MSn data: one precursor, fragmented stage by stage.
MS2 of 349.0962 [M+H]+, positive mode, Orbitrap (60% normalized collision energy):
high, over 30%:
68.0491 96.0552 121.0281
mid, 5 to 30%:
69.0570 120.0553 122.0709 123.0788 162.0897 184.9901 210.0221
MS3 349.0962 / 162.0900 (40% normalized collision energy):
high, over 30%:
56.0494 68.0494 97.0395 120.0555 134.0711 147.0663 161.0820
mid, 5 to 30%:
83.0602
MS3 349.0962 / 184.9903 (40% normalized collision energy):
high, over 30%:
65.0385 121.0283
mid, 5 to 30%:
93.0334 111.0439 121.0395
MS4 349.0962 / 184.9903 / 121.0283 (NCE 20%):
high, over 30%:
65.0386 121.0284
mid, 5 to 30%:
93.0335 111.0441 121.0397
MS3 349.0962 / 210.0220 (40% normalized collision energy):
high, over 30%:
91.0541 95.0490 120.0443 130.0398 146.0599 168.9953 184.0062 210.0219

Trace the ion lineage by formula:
C15H17N4O4S+, minus C7H7O4S gives C8H10N4+
C15H17N4O4S+, minus C8H12N4 gives C7H5O4S+, minus O2S gives C7H5O2+
C15H17N4O4S+, minus C6H9N3O gives C9H8NO3S+
Formula: C15H16N4O4S
Smiles: O=C(O)c1ccccc1S(=O)(=O)N1CCN(c2cnccn2)CC1
